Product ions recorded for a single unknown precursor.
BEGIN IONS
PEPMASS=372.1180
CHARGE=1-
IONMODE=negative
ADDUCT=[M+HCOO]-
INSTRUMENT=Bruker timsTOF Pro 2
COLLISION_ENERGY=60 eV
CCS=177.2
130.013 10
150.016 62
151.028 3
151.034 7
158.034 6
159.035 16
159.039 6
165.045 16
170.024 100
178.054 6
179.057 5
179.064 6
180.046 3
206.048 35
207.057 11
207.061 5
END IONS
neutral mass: 327.1195
precursor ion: C16H17F3N3O4-
fragments: 170.024 C8H3F3N-, 159.035 C9H4FN2-, 150.016 C8H2F2N-
formula: C15H16F3N3O2
rdbe: 8
groups: amide, alcohol, aniline nitrogen, nitrile, benzene ring, piperidine, trifluoromethyl
smiles: C1CCC(O)(CC(N)=O)CN1c1ccc(C#N)cc1C(F)(F)F
